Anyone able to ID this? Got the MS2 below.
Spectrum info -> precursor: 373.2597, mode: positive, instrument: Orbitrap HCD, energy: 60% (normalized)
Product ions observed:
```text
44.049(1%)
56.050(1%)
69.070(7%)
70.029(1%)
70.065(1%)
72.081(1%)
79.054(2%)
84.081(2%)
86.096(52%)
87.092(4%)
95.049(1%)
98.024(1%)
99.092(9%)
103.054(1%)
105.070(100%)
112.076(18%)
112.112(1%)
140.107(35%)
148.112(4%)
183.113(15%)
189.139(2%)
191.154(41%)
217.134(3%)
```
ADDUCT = [M+H]+
FORMULA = C21H32N4O2
SMILES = O=C(CCNC(=O)N1CCN(CCc2ccccc2)CC1)N1CCCCC1
